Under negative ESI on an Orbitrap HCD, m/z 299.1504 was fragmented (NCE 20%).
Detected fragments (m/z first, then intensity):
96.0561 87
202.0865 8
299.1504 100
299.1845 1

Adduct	[M-H]-
Candidate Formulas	C11H21ClN8 (-0.3 ppm), C13H24ClF3N2 (-1.1 ppm), C11H20F4N4O (+1.2 ppm), C16H20N4O2 (-3.2 ppm), C8H22ClFN8O (-4.1 ppm); 15 CHNOPSFCl formulas within 5 ppm
Formula	C16H20N4O2
Fragments	202.0865 C12H12NO2-; 96.0561 C4H6N3-
Rdbe	9
Smiles	CC(CC(=O)Nc1cccc(C(C)=O)c1)n1nc(C)nc1C
